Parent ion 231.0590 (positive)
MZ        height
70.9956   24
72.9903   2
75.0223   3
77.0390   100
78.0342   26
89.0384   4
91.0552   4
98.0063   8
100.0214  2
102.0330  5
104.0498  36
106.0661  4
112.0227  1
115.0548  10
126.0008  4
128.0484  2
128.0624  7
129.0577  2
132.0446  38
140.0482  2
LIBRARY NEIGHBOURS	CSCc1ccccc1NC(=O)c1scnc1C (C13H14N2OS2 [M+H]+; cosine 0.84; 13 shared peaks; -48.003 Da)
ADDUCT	[M+H-CH3OH]+
NEUTRAL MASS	262.0776
FORMULA	C13H14N2O2S
PRECURSOR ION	C12H11N2OS+
FRAGMENTS	132.0446 C8H6NO+, 104.0498 C7H6N+, 102.0330 C7H4N+, 98.0063 C4H4NS+, 77.0390 C6H5+
DIAGNOSTIC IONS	91.0552 = benzyl/tropylium; 77.0390 = phenyl
SMILES	COCc1ccccc1NC(=O)c1scnc1C
INSTRUMENT	Bruker timsTOF Pro 2
COLLISION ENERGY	60 eV
CCS	149.1
